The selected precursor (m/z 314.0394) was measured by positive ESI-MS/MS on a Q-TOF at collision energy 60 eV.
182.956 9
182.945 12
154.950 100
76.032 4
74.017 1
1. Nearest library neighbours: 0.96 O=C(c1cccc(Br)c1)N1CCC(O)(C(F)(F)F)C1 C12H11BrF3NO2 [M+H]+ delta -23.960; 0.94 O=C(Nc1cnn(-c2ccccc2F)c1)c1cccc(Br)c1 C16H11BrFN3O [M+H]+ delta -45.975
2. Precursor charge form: [M+H]+
3. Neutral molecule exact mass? 313.0314
4. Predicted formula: C13H16BrNO3
5. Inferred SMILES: CC(C)CC(NC(=O)c1cccc(Br)c1)C(=O)O
6. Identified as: (2R)-2-[(3-bromophenyl)formamido]-4-methylpentanoic acid
